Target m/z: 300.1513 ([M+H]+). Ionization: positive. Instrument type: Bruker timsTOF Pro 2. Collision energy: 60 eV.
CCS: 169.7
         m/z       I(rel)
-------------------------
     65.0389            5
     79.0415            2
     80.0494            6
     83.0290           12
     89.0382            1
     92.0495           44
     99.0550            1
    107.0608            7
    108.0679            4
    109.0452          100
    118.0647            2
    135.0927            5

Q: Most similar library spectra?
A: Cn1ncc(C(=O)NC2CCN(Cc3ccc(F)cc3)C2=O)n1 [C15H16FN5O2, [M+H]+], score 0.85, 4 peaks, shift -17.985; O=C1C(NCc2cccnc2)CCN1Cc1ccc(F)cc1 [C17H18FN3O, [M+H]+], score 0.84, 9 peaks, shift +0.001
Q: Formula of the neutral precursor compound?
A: C17H18FN3O
Q: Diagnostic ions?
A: 109.0452 = fluorobenzyl
Q: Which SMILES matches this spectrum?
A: c1(CNC2CCN(Cc3ccc(F)cc3)C2=O)ccccn1
